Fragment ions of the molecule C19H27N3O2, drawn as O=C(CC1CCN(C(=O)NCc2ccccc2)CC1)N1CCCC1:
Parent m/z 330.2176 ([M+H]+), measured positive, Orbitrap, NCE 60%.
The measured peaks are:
peak 223.1445 / 40
peak 180.1383 / 135
peak 126.0910 / 179
peak 98.0597 / 999
peak 91.0539 / 124
peak 83.0488 / 35
peak 82.0648 / 256
peak 81.0695 / 24
peak 72.0804 / 273
peak 70.0648 / 76
peak 55.0540 / 470
peak 55.0176 / 21
